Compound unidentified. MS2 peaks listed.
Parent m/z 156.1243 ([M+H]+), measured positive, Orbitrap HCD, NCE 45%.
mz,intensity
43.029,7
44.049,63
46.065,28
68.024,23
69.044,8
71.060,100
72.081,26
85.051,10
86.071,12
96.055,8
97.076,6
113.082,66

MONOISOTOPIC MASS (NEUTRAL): 155.1171
What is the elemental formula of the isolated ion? C6H14N5+
Peak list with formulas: 113.082 C4H9N4+; 86.071 C3H8N3+; 85.051 C2H5N4+; 71.060 C3H7N2+; 69.044 C3H5N2+; 68.024 C2H2N3+; 46.065 C2H8N+; 44.049 C2H6N+
The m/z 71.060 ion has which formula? C3H7N2+
Which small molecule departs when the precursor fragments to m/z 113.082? C2H5N
MolecularFormula: C6H13N5
Total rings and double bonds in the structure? 3
Which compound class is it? Aminotriazines
Detected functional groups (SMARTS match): guanidine
Structural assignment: C1(N)=NC(C)N=C(N(C)C)N1
